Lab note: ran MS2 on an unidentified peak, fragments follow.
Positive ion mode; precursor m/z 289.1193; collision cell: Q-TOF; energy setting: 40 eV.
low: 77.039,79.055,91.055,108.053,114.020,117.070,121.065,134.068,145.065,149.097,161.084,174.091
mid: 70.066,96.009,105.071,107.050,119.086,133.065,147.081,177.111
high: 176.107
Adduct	[M+H]+
Formula	C15H16N2O4
Smiles	CC1CN(Cc2nc(C(=O)O)co2)Cc2ccccc2O1
Name	2-[(2-methyl-2,3,4,5-tetrahydro-1,4-benzoxazepin-4-yl)methyl]-1,3-oxazole-4-carboxylic acid
